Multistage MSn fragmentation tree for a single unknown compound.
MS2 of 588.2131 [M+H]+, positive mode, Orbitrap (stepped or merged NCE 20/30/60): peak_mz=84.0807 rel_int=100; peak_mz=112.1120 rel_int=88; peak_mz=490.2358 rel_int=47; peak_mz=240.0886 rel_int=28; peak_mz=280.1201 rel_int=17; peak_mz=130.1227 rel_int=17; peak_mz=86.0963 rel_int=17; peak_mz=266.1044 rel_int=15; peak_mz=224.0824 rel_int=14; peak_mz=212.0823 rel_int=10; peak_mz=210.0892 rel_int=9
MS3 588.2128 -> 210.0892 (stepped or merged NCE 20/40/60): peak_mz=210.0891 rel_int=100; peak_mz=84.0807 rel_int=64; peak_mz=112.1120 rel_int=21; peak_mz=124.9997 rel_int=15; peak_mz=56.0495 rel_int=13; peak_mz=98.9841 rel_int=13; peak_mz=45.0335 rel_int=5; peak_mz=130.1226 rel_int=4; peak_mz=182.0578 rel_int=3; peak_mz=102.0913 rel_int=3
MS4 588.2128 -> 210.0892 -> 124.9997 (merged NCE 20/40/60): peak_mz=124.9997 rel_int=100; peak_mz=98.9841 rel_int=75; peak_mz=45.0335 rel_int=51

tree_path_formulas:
C26H32FN7O6P+ -(C19H15FN6O2)-> C7H17NO4P+ -(C5H11N)-> C2H6O4P+
Formula: C26H31FN7O6P
Class: Diazanaphthalenes / Benzodiazines
Smiles: CCN(CCCOc1ccc2c(Nc3cc(CC(=O)Nc4cccc(F)c4)[nH]n3)ncnc2c1)CCOP(=O)(O)O
Name: Barasertib
